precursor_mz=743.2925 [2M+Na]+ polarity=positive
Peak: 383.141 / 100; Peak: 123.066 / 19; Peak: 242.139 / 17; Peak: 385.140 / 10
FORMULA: C19H24N2O3S
SMILES: CCCNC(=O)CCN(c1ccc(C)cc1)S(=O)(=O)c1ccccc1
NAME: 3-[N-(4-methylphenyl)benzenesulfonamido]-N-propylpropanamide
INSTRUMENT: Bruker timsTOF Pro 2
COLLISION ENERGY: stepped 20/40/60 eV
CCS: 273.6
